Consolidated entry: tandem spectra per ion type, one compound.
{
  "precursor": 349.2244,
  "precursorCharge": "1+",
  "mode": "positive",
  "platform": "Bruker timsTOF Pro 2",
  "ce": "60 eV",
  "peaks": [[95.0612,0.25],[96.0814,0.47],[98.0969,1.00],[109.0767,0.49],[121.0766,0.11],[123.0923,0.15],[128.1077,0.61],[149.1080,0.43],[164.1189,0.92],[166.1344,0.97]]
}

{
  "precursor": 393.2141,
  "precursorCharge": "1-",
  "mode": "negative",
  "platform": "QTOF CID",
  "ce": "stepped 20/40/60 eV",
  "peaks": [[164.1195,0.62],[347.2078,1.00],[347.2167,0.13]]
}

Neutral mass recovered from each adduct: 348.2171 from 349.2244 as [M+H]+, 348.2159 from 393.2141 as [M+HCOO]-.
Question: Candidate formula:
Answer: C18H28N4O3
Question: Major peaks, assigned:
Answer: from the [M+H]+ precursor, 166.1344 C9H16N3+; 164.1189 C9H14N3+; 128.1077 C7H14NO+; 109.0767 C6H9N2+; 98.0969 C6H12N+
Question: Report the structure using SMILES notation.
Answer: COC1CCCCN(CC(=O)N2CCC(c3cc(C)n[nH]3)CC2)C1=O
